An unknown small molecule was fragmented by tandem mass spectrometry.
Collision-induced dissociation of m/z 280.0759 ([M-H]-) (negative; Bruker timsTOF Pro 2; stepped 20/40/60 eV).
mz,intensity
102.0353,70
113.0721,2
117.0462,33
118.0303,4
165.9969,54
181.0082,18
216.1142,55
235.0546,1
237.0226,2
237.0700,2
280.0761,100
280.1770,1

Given [M-H]-, one obtains M = 280.0759 + 1.0073 = 281.0832 Da.
A 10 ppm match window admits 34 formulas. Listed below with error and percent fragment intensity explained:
C12H15N3O3S -0.8 ppm, 90%
C12H13ClFN5 -4.2 ppm, 45%
C7H10F3N7O2 -5.8 ppm, 44%
C8H14F2N5O2P -7.6 ppm, 45%
C8H17ClN5O2P +8.3 ppm, 45%
m/z 165.9969 unexplained by C12H13ClFN5; explained by C12H15N3O3S as C7H4NO2S-.
Fragments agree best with C12H15N3O3S, which has 7 rings plus double bonds and a -0.8 ppm error.
Fragment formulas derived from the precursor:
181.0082 C7H5N2O2S-, loss of C5H9NO
165.9969 C7H4NO2S-, loss of C5H10N2O
102.0353 C7H4N-, loss of C5H10N2O3S
Bond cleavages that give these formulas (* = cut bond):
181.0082 *NS(=O)(=O)c1cccc(C#N)c1
165.9969 *S(=O)(=O)c1cccc(C#N)c1
102.0353 *c1cccc(C#N)c1
The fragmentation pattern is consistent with CC(C)C(NS(=O)(=O)c1cccc(C#N)c1)C(N)=O, formula C12H15N3O3S.
